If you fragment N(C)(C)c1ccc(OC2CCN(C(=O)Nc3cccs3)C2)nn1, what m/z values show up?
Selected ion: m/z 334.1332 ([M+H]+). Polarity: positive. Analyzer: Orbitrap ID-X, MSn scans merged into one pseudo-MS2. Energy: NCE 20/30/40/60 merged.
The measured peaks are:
41.039	3	C3H5+
44.049	2	C2H6N+
52.018	2	C3H2N+
68.049	6	C4H6N+
69.033	4	C4H5O+
70.065	100	C4H8N+
80.013	7	C4H2NO+
82.065	4	C5H8N+
96.044	20	C5H6NO+
97.039	3	C4H5N2O+
111.068	4
125.058	12	C5H7N3O+
125.071	9
126.001	3	C5H4NOS+
140.082	66	C6H10N3O+
192.113	16	C10H14N3O+
195.059	48	C9H11N2OS+
209.140	7	C10H17N4O+
235.119	29	C11H15N4O2+
334.133	23	C15H20N5O2S+
